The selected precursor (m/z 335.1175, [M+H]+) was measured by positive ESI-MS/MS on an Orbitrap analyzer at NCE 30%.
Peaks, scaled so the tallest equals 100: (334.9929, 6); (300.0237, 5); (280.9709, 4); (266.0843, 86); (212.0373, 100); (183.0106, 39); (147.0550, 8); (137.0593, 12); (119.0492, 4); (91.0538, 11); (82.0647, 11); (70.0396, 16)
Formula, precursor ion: C15H19N4O3S+. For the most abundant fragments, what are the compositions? 266.0843 C13H16NO3S+, 212.0373 C9H10NO3S+, 183.0106 C8H7O3S+. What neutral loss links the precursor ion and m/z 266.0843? C2H3N3. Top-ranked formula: C15H18N4O3S. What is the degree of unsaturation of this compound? 9. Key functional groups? ketone; sulfonamide; benzene ring; piperidine. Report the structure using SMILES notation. CC(=O)c1cccc(S(=O)(=O)N2CCC(n3nccn3)CC2)c1.
